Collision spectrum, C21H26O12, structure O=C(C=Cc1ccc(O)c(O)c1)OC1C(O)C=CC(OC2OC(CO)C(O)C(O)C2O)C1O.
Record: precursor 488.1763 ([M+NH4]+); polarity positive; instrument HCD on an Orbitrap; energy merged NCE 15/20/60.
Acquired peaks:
(65.038 | 3) <C5H5+> | (89.038 | 3) <C7H5+> | (93.033 | 3) <C6H5O+> | (111.044 | 13) <C6H7O2+> | (117.033 | 7) <C8H5O+> | (135.044 | 20) <C8H7O2+> | (145.028 | 22) <C9H5O2+> | (163.039 | 100) <C9H7O3+> | (181.050 | 8) <C9H9O4+> | (273.076 | 3) <C15H13O5+> | (291.087 | 63) <C15H15O6+> | (309.097 | 58) <C15H17O7+>
